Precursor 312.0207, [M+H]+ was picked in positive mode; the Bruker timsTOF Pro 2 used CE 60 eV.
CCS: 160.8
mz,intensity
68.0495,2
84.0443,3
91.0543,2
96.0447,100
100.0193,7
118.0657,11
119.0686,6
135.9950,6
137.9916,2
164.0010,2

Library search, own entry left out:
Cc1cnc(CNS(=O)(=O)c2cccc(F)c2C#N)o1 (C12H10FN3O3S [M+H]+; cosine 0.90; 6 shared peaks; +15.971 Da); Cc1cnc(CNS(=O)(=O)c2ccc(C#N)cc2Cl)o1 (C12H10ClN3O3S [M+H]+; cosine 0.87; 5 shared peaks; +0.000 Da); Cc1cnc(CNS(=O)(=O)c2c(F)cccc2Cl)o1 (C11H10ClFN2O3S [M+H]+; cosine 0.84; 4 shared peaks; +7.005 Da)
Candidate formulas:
C12H10ClN3O3S (+0.9 ppm), C7H13ClF3N3OS2 (-2.1 ppm), C9H17Cl2F2NS2 (-4.3 ppm), C13H11ClNO4P (+6.4 ppm), C16HF4N3 (+8.9 ppm); 75 CHNOPSFCl formulas within 10 ppm
Based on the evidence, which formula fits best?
C12H10ClN3O3S
Looking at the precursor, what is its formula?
C12H11ClN3O3S+
Q: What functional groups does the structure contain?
nitrile, sulfonamide, benzene ring, aryl chloride
Write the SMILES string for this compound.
Cc1cnc(CNS(=O)(=O)c2cccc(Cl)c2C#N)o1
